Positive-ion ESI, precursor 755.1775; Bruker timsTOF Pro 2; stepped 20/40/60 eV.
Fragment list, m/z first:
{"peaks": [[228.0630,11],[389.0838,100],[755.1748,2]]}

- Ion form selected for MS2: [2M+Na]+
- Identify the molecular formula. C16H13F3N4O3
- Functional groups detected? amide; benzene ring; furan; trifluoromethyl
- Tentative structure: CC(Oc1ccccc1C(F)(F)F)C(=O)Nc1nnc(-c2ccoc2)[nH]1
- Proper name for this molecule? N-[5-(furan-3-yl)-4H-1,2,4-triazol-3-yl]-2-[2-(trifluoromethyl)phenoxy]propanamide
